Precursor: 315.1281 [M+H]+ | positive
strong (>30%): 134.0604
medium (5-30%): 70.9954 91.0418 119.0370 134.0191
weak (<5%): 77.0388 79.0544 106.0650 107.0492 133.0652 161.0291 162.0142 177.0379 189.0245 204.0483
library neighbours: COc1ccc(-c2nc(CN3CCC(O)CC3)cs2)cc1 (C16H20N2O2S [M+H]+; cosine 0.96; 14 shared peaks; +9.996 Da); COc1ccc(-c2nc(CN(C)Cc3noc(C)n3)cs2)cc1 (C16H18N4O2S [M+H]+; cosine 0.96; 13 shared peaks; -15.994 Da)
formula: C16H18N4OS
groups: methoxy, secondary amine, benzene ring, pyrazole, thiazole
smiles: c1(OC)ccc(-c2nc(CNCCn3cccn3)cs2)cc1
name: {[2-(4-methoxyphenyl)-1,3-thiazol-4-yl]methyl}[2-(1H-pyrazol-1-yl)ethyl]amine
instrument: Bruker timsTOF Pro 2
collision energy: 60 eV
ccs: 173.0
